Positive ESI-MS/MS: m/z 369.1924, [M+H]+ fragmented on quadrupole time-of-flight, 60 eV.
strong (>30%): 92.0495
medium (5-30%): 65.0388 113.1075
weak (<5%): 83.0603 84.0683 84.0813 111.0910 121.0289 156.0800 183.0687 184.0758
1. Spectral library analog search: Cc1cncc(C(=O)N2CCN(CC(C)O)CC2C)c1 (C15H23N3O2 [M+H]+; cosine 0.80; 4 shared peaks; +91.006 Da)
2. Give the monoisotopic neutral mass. 368.1848
3. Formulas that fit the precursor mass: C11H26FN8O3P (+0.5 ppm), C20H24N4O3 (+0.8 ppm), C15H27F3N4OS (-1.7 ppm), C17H30F2O4S (+5.0 ppm); 58 CHNOPSFCl formulas within 10 ppm
4. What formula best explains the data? C20H24N4O3
5. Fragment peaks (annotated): 121.0289 C7H5O2+; 113.1075 C6H13N2+; 92.0495 C6H6N+; 84.0683 C4H8N2+; 65.0388 C5H5+
6. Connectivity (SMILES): c1cccc(C(=O)N2CCN(C(C)C(N)=O)CC2)c1OCc1cccnc1
